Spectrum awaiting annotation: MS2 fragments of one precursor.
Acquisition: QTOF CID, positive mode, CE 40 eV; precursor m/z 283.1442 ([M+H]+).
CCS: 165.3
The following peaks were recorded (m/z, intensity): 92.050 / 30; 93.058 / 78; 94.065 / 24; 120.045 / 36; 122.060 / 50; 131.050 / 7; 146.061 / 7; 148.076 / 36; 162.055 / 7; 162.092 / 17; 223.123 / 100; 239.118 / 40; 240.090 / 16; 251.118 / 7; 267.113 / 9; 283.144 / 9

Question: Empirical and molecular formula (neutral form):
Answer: C17H18N2O2
Question: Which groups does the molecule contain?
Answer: amide; methoxy; benzene ring; pyridine
Question: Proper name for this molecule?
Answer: 8-methoxy-1-(6-methylpyridine-3-carbonyl)-1,2,3,4-tetrahydroquinoline
Question: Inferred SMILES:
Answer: c1cc(C)ncc1C(=O)N1CCCc2cccc(OC)c21
